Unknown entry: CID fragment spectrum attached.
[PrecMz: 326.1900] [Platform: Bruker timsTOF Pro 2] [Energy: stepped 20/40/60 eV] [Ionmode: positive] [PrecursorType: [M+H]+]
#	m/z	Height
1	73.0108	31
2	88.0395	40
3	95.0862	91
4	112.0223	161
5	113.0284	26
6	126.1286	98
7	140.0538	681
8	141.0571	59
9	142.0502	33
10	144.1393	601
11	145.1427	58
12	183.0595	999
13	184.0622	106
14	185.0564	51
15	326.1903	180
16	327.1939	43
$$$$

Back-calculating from [M+H]+, 326.1900 - 1.0073 yields a neutral mass of 325.1827 Da.
Filtering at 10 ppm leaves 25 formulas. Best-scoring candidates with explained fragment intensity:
C16H27N3O2S +1.0 ppm, 87%
C15H29ClFNO3 +2.2 ppm, 55%
C14H29FNO4P +2.8 ppm, 60%
C9H24FN9OS +5.7 ppm, 54%
Checked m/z 140.0538 again - fits C7H10NS+ under C16H27N3O2S, nothing fits under C14H29FNO4P.
Note: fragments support C16H27N3O2S best. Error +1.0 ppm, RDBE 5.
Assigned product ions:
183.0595 C8H11N2OS+, loss of C8H17NO
144.1393 C8H18NO+, loss of C8H10N2OS
140.0538 C7H10NS+, loss of C9H18N2O2
126.1286 C8H16N+, loss of C8H12N2O2S
112.0223 C5H6NS+, loss of C11H22N2O2
95.0862 C7H11+, loss of C9H17N3O2S
Compound: Cc1csc(CCCNC(=O)N(C)CC2CCCCC2O)n1; Formula: C16H27N3O2S
